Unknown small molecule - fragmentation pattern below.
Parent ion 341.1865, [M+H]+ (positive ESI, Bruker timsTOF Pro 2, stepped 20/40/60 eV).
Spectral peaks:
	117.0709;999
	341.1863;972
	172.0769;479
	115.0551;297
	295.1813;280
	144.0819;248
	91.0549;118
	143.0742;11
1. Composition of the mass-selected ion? C20H25N2O3+
2. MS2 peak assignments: 295.1813 C19H23N2O+; 172.0769 C11H10NO+; 144.0819 C10H10N+; 117.0709 C9H9+; 115.0551 C9H7+
3. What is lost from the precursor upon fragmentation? CH2O2 (formic acid (or H2O + CO)) to 295.1813
4. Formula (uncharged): C20H24N2O3
5. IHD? 10
6. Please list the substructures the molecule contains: carboxylic acid, tertiary amine, benzene ring, pyrrolidine
7. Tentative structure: Cc1ccc(-c2nc(CN3C(C(=O)O)CC4CCCCC43)co2)cc1
8. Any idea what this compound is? 1-{[2-(4-methylphenyl)-1,3-oxazol-4-yl]methyl}-octahydro-1H-indole-2-carboxylic acid
